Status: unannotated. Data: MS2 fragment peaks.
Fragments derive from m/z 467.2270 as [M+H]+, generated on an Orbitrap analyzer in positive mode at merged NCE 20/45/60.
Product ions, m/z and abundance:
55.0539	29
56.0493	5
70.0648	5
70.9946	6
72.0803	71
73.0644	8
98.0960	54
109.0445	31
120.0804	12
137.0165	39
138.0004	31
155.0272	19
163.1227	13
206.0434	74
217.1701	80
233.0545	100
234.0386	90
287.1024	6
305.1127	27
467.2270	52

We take [M+H]+, so the intact neutral weighs 467.2270 - 1.0073 = 466.2197 Da.
Mass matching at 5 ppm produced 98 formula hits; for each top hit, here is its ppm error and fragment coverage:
C18H27FN10O4 -0.8 ppm, 83%
C26H31FN4OS -1.2 ppm, 99%
C20H30F4N4O4 -1.3 ppm, 86%
Chosen: C26H31FN4OS. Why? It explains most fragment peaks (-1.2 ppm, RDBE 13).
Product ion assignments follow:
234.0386 C12H9FNOS+, loss of C14H23N3
233.0545 C12H10FN2S+, loss of C14H22N2O
217.1701 C14H21N2+, loss of C12H11FN2OS
206.0434 C11H9FNS+, loss of C15H23N3O
138.0004 C6H4NOS+, loss of C20H28FN3
137.0165 C6H5N2S+, loss of C20H27FN2O
109.0445 C7H6F+, loss of C19H26N4OS; fluorobenzyl
98.0960 C6H12N+, loss of C20H20FN3OS
72.0803 C4H10N+, loss of C22H22FN3OS
Compound: C(C(=O)NCCCCN1CCN(c2ccccc2)CC1)c1csc(Cc2ccc(F)cc2)n1; Formula: C26H31FN4OS
